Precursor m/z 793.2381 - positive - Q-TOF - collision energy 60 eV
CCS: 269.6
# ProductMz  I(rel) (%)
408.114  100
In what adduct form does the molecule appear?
[2M+Na]+
Which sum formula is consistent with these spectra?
C20H17F2N3O3
